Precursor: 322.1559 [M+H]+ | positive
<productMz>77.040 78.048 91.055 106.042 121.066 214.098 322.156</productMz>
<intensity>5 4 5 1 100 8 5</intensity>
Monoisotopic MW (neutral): 321.1477. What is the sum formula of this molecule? C19H19N3O2. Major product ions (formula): 214.098 C12H12N3O+; 121.066 C8H9O+; 91.055 C7H7+; 78.048 C6H6+; 77.040 C6H5+. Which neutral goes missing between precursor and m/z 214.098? C7H8O. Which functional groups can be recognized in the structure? methoxy, benzene ring. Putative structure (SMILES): Cc1cccc(-n2ccnc(NCc3ccc(OC)cc3)c2=O)c1. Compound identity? 3-{[(4-methoxyphenyl)methyl]amino}-1-(3-methylphenyl)-1,2-dihydropyrazin-2-one. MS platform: Bruker timsTOF Pro 2. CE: stepped 20/40/60 eV. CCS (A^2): 182.2.
